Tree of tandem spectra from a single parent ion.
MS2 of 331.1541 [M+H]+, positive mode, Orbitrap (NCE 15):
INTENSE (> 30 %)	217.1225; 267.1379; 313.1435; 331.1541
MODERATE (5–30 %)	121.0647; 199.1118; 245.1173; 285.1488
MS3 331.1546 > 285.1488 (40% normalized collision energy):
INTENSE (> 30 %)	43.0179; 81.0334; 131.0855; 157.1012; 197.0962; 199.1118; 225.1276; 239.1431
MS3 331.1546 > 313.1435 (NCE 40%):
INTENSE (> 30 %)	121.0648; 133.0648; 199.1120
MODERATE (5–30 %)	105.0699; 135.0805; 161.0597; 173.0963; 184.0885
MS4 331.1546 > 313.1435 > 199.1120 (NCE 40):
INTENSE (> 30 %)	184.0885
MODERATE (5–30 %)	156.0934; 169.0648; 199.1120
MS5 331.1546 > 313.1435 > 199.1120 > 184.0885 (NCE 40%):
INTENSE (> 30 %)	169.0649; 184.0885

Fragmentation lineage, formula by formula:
C19H23O5+ -(CH2O2)-> C18H21O3+
C19H23O5+ -(H2O)-> C19H21O4+ -(C5H6O3)-> C14H15O+ -(CH3)-> C13H12O+
- From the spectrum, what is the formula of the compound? C19H22O5
- What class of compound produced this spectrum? Lipids and lipid-like molecules > Prenol lipids > Terpene lactones
- Resolved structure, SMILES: CC1=CC(=O)CC2C1(O)CCC(C)C21CC(c2ccoc2)OC1=O
- State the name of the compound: 5'-(furan-3-yl)-4a-hydroxy-4,7-dimethylspiro[5,6,7,8a-tetrahydro-1H-naphthalene-8,3'-oxolane]-2,2'-dione
- What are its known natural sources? Croton schiedeanus
